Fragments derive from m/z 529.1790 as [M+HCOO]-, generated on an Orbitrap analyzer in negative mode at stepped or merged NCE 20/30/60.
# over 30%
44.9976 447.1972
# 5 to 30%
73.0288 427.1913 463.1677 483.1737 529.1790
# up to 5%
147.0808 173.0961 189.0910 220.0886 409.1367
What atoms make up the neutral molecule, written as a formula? C25H31ClF2O5
Which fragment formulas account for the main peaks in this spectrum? 483.1737 C25H30ClF2O5-, 463.1677 C25H29ClFO5-, 447.1972 C25H29F2O5-, 427.1913 C25H28FO5-, 44.9976 CHO2-
Groups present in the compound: ester, ketone, alcohol, steroid-type tetracycle
What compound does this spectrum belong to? Halobetasol propionate
In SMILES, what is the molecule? CCC(=O)OC1(C(=O)CCl)C(C)CC2C3CC(F)C4=CC(=O)C=CC4(C)C3(F)C(O)CC21C
